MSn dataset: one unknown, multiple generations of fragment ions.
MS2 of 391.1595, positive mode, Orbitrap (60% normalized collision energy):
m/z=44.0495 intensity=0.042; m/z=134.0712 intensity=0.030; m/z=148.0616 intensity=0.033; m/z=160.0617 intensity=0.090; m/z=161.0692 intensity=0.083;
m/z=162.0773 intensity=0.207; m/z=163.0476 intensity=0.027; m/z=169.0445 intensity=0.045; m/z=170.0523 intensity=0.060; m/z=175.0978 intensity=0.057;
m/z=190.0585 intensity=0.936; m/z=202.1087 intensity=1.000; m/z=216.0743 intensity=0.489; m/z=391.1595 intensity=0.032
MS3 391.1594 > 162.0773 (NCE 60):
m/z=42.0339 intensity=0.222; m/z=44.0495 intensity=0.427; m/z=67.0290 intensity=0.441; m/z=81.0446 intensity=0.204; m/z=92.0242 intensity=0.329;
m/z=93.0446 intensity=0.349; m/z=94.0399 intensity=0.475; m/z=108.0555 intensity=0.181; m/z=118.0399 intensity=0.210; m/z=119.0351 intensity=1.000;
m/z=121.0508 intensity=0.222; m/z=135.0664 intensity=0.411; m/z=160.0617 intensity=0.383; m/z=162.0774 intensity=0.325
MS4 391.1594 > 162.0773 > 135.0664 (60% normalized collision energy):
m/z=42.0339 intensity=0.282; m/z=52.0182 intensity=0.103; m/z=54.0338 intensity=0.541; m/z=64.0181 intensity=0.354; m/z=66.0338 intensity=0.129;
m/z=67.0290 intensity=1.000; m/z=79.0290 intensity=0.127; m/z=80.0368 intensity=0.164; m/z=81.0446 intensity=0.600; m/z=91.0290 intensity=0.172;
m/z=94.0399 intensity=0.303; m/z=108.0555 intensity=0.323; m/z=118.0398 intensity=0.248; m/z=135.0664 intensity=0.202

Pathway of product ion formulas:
C17H18F3N8+ -(C10H10F3N3)-> C7H8N5+ -(CHN)-> C6H7N4+
Identify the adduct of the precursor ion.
[M+H]+
Neutral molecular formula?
C17H17F3N8
Please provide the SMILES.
c1nc2c(N3CCN(c4nccc(C(F)(F)F)n4)CC3)ncnc2n1C1CC1
